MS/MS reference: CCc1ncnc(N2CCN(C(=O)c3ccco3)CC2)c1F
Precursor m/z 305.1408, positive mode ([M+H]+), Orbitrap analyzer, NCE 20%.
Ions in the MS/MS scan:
BIG PEAKS, >30%: 305.1406 | MID-SIZE PEAKS, 5-30%: 164.0705 | SMALL PEAKS, <5%: 95.0127; 138.0549
